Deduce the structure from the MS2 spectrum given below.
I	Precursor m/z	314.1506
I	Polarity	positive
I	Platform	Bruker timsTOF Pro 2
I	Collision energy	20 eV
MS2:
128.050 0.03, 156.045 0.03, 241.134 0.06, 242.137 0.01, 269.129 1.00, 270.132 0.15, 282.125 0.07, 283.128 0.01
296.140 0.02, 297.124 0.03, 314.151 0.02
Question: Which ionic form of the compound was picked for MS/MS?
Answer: [M+H]+
Question: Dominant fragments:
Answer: 282.125 C16H16N3O2+; 269.129 C16H17N2O2+; 241.134 C15H17N2O+
Question: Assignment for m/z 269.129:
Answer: C16H17N2O2+
Question: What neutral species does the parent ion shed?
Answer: CH4O (methanol) to 282.125; CH3NO (formamide (or NH3 + CO)) to 269.129
Question: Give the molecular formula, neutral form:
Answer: C17H19N3O3
Question: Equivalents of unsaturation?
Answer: 10
Question: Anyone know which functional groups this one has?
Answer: amide; methoxy; benzene ring; pyridine; pyrrolidine
Question: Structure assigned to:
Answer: 2-(methoxymethyl)-1-(quinoline-2-carbonyl)pyrrolidine-2-carboxamide
Question: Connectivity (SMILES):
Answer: COCC1(C(N)=O)CCCN1C(=O)c1ccc2ccccc2n1
